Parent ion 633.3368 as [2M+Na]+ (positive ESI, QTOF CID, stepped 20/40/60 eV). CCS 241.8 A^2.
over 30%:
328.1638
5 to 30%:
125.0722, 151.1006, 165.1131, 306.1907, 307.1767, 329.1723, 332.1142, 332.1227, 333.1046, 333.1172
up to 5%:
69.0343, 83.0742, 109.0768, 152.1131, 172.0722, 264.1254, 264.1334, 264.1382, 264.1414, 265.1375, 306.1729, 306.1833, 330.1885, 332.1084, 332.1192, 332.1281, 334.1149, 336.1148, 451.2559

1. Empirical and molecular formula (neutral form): C16H23N3O3
2. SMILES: CCCOc1cc(CNC(=O)C2CC(C)CC(=O)N2)ccn1
